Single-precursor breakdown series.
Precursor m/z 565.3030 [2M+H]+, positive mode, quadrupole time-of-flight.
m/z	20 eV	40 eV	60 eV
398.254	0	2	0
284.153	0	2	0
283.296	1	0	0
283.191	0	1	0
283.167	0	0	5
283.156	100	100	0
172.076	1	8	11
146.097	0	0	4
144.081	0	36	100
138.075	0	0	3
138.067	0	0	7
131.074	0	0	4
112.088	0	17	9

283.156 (C16H19N4O+) rules the low-energy spectrum, and 144.081 (C10H10N+) rules the high-energy one.
Top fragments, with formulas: 283.156 C16H19N4O+, 172.076 C11H10NO+, 144.081 C10H10N+, 112.088 C5H10N3+
Formula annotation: C16H18N4O
Output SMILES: c1(NC(=O)Cc2cn(C)c3ccccc23)cc(CC)n[nH]1
Assigned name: N-(3-ethyl-1H-pyrazol-5-yl)-2-(1-methyl-1H-indol-3-yl)acetamide
